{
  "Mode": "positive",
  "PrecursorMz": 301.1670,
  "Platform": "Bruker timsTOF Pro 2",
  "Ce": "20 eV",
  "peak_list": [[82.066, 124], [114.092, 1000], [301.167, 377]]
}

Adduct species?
[M+H]+
Q: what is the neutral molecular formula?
C16H20N4O2
Assign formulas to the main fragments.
114.092 C6H12NO+, 82.066 C5H8N+
What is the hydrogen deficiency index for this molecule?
9
Which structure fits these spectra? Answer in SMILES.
COC1CC(C(=O)Nc2cnn(-c3ccccc3)c2)N(C)C1
